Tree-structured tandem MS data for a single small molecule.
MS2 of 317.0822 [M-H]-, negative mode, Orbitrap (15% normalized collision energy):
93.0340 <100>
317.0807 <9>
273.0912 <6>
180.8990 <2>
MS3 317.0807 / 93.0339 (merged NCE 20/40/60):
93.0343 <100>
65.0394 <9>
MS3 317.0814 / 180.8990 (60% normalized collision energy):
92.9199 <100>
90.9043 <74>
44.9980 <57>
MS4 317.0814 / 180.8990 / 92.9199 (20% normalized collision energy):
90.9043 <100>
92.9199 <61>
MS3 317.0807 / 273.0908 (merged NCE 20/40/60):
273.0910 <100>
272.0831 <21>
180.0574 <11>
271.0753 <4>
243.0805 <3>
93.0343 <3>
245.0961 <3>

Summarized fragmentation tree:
C20H13O4-, minus C14H8O3 gives C6H5O-
C20H13O4-, minus CO2 gives C19H13O2-
formula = C20H14O4
class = Benzofuranones
smiles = C1(c2ccc(O)cc2)(c2ccc(O)cc2)OC(=O)c2ccccc21
name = phenolphthalein
